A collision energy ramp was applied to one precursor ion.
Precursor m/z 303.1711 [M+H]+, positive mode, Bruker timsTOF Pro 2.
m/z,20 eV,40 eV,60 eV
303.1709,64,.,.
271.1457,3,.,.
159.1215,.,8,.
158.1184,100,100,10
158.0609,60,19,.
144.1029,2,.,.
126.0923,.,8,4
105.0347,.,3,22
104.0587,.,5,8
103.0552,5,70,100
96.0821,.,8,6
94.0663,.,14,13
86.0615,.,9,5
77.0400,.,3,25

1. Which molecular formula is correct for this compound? C17H22N2O3
2. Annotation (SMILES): COCC1CC(OC)CN1Cc1ncc(-c2ccccc2)o1
